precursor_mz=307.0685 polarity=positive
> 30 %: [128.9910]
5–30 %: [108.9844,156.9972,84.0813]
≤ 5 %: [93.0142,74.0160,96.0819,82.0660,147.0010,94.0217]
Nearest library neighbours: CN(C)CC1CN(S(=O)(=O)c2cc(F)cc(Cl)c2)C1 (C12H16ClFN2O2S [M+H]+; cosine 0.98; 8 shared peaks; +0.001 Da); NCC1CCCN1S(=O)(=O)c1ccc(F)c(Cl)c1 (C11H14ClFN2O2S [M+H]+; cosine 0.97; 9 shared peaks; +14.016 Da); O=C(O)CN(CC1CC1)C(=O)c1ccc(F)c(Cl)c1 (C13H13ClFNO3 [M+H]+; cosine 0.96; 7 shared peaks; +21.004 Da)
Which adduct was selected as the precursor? [M+H]+
Formula: C12H16ClFN2O2S
MS2 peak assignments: 108.9844 C6H2Cl+, 93.0142 C6H2F+, 84.0813 C5H10N+
Interpret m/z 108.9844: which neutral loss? C6H15FN2O2S
Which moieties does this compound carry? primary amine, sulfonamide, benzene ring, piperidine, aryl fluoride, aryl chloride
Proposed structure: NCC1CCCCN1S(=O)(=O)c1ccc(F)c(Cl)c1
Known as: 1-[1-(3-chloro-4-fluorobenzenesulfonyl)piperidin-2-yl]methanamine
Instrument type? Bruker timsTOF Pro 2
Collision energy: 60 eV
CCS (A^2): 168.5
